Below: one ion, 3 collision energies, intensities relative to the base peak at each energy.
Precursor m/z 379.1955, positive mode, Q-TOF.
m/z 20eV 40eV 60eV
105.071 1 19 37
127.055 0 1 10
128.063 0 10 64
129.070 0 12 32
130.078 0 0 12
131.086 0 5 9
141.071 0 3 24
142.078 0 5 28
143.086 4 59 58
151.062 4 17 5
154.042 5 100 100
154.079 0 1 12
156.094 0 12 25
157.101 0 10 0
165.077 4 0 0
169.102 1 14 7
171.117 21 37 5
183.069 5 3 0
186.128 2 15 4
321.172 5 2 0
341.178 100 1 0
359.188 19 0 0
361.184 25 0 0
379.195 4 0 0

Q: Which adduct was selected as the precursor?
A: [M+H]+
Q: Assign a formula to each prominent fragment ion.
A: 361.184 C19H23F2N4O+, 359.188 C19H24FN4O2+, 171.117 C13H15+, 169.102 C13H13+, 157.101 C12H13+, 154.042 C6H5FN3O+, 151.062 C6H7N4O+, 143.086 C11H11+
Q: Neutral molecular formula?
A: C19H24F2N4O2
Q: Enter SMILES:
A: Cc1cccc(CC2(O)CCN(C(=O)Nc3cnn(C)c3C(F)F)CC2)c1
Q: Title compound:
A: N-[5-(difluoromethyl)-1-methyl-1H-pyrazol-4-yl]-4-hydroxy-4-[(3-methylphenyl)methyl]piperidine-1-carboxamide
